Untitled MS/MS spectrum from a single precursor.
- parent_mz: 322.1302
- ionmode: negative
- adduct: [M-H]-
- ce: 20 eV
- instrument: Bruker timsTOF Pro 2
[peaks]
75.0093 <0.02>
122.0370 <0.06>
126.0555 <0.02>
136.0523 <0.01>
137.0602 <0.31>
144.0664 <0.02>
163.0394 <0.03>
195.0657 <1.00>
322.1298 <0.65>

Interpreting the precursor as [M-H]- gives M = 322.1302 + 1.0073, i.e. 323.1375 Da.
Formula: C16H21NO6, +1.8 ppm, RDBE 7 (one of 33 candidates at 10 ppm).
Fragment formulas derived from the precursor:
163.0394 C9H7O3-, loss of C7H13NO3
137.0602 C8H9O2-, loss of C8H11NO4
122.0370 C7H6O2-, loss of C9H14NO4
Solution: 2-{4-[2-(2-methoxy-4-methylphenoxy)acetyl]morpholin-2-yl}acetic acid (C16H21NO6), SMILES COc1cc(C)ccc1OCC(=O)N1CCOC(CC(=O)O)C1.
